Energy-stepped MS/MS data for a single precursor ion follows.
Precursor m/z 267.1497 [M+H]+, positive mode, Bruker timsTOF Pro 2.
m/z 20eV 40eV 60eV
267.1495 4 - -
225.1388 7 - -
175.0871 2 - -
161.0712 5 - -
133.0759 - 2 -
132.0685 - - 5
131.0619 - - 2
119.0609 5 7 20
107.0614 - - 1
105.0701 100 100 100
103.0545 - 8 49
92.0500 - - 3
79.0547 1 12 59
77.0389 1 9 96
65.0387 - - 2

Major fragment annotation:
119.0609 C7H7N2+, 105.0701 C8H9+, 103.0545 C8H7+, 79.0547 C6H7+, 77.0389 C6H5+
Q: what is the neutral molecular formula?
C17H18N2O
Structural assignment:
C1CC(=O)Nc2ccccc2N1Cc1cccc(C)c1
Chemical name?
5-[(3-methylphenyl)methyl]-2,3,4,5-tetrahydro-1H-1,5-benzodiazepin-2-one
